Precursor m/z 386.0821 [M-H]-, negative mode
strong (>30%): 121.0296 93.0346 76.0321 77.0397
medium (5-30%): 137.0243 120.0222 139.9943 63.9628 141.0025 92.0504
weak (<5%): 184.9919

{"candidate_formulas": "C18H17N3O5S (+1.3 ppm), C16H20ClFN3O3P (-5.4 ppm), C10H16ClF2N7O5 (+6.3 ppm); 161 CHNOPSFCl formulas within 10 ppm", "formula": "C18H17N3O5S", "smiles": "c1(C)c(NS(=O)(=O)c2ccc(C(=O)O)cc2)c(=O)n(-c2ccccc2)n1C", "name": "4-[(1,5-dimethyl-3-oxo-2-phenyl-2,3-dihydro-1H-pyrazol-4-yl)sulfamoyl]benzoic acid", "instrument": "Bruker timsTOF Pro 2", "collision_energy": "60 eV", "ccs": "184.6"}
